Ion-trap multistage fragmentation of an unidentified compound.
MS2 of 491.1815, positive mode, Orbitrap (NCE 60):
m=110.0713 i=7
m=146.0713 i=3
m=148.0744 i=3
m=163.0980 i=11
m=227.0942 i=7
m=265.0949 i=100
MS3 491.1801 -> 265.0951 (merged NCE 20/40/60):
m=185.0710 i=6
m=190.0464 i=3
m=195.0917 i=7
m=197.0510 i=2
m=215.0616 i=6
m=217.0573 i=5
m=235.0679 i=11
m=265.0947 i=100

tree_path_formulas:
C23H23F4N6O2+ -(C9H11FN4O2)-> C14H12F3N2+
Adduct: [M+H]+
Formula: C23H22F4N6O2
Class: Bipyridines and oligopyridines
Smiles: Cc1cc(C(C)Nc2nccc(N3C(=O)OCC3C(C)F)n2)ncc1-c1ccnc(C(F)(F)F)c1
